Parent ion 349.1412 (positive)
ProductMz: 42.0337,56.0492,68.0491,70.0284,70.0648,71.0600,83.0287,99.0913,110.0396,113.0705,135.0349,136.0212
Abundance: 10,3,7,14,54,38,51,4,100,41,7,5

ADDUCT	[M+H]+
CANDIDATE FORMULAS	C15H25O7P (+0.4 ppm), C20H19F3O2 (+0.6 ppm), C15H17FN6O3 (-2.0 ppm), C8H23ClFN8O2P (-4.3 ppm), C10H20F4N6OS (-4.7 ppm); 45 CHNOPSFCl formulas within 5 ppm
FORMULA	C15H17FN6O3
SMILES	N1(C(=O)c2nnn(-c3ccc(F)cc3)n2)CCN(C(=O)OCC)CC1
INSTRUMENT	Orbitrap ID-X
COLLISION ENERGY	NCE 60
